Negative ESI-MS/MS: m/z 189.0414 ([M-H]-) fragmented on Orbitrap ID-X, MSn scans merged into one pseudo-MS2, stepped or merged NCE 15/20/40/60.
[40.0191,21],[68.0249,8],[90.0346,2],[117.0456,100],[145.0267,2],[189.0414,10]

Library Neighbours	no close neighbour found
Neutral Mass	190.0491
Formula	C8H6N4O2
Smiles	c1(C(=O)O)cncc(-n2ccnn2)c1
